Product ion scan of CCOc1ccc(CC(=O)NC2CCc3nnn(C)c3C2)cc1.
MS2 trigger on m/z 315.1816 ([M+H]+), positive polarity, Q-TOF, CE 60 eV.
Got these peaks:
big peaks: [93.058,107.050,136.088]
mid-size peaks: [65.038,66.047,67.054,68.037,77.039,79.054,91.054,92.050,105.070,106.066,108.081,115.055,117.070,133.102]
small peaks: [80.050,95.060,96.068]
